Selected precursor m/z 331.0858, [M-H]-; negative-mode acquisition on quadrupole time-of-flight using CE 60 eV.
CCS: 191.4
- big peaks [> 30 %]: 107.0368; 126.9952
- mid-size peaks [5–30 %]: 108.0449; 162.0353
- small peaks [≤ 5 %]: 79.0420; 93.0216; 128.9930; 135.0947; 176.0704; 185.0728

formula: C17H17ClN2O3
rdbe: 10
groups: amide; benzene ring; pyridine; pyrrolidine; aryl chloride
smiles: c1[nH]c(C)cc(=O)c1C(=O)N1CCC(Oc2cccc(Cl)c2)C1
